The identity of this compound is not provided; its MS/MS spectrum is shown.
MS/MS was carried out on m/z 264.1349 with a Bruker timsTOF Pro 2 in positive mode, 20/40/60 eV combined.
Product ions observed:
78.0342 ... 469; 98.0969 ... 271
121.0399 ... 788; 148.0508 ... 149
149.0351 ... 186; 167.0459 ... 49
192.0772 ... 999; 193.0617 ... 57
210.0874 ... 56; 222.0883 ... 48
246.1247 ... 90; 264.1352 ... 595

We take [M+H]+, so the intact neutral weighs 264.1349 - 1.0073 = 263.1276 Da.
The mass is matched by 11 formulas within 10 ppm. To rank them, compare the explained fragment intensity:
C13H17N3O3 +2.4 ppm, 100%
C7H18N7O2P +6.3 ppm, 60%
C8H18ClN7O +5.7 ppm, 52%
C11H19F2N3S +3.2 ppm, 30%
C11H14FN7 -7.0 ppm, 23%
The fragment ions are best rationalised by C13H17N3O3 (delta +2.4 ppm, RDBE 7).
Assign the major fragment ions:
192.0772 C9H10N3O2+, loss of C4H8O
149.0351 C7H5N2O2+, loss of C6H13NO
121.0399 C6H5N2O+, loss of C7H13NO2
98.0969 C6H12N+, loss of C7H6N2O3
78.0342 C5H4N+, loss of C8H14N2O3
Matched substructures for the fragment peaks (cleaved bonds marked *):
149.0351 *C(=O)c1ccc(C(N)=O)cn1
121.0399 *c1ccc(C(N)=O)cn1
78.0342 *c1ccc(*)nc1
These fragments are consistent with 6-(2-ethylmorpholine-4-carbonyl)pyridine-3-carboxamide, C13H17N3O3 (CCC1CN(C(=O)c2ccc(C(N)=O)cn2)CCO1).
